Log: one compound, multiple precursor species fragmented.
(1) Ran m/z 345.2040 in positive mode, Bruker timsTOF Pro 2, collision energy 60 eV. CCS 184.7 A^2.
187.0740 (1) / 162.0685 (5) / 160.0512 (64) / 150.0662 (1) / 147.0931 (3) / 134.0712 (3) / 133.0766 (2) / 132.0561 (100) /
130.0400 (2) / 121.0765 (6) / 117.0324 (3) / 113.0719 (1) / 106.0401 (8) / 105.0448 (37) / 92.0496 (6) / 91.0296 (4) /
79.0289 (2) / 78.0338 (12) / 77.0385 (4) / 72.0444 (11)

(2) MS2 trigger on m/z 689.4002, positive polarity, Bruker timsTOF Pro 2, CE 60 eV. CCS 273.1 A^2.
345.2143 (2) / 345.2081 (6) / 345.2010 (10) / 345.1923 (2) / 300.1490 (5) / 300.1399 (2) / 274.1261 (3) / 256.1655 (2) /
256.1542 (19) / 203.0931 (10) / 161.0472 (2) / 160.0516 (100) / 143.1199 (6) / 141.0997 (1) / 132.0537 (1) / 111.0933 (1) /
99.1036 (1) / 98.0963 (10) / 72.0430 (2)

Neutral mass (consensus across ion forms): 344.1967 from 345.2040 as [M+H]+, 344.1965 from 689.4002 as [2M+H]+
FORMULA: C17H24N6O2
FRAGMENTS: from the [2M+H]+ precursor, 203.0931 C10H11N4O+; 160.0516 C8H6N3O+; 98.0963 C6H12N+
SMILES: Cc1[nH]nc2ncc(C(=O)N3CCN(C(=O)N(C)C)CC3(C)C)cc12
